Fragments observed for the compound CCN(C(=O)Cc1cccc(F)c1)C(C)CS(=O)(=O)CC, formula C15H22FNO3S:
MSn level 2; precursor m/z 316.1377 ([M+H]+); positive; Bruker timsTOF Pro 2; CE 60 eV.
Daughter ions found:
(72.0810;12) "C4H10N+"
(81.0005;4) "CH5O2S+"
(83.0293;16)
(86.0966;6) "C5H12N+"
(109.0454;100) "C7H6F+"
CCS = 168.7
